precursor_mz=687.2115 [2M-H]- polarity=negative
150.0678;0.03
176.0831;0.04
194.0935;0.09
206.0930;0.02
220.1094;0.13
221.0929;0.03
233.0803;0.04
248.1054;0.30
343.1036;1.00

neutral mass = 344.1096
formula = C14H15F3N4O3
smiles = CC1Cc2c(C(=O)NCc3cc(C(F)(F)F)no3)n[nH]c2C(C)O1
instrument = Bruker timsTOF Pro 2
collision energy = stepped 20/40/60 eV
ccs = 255.1
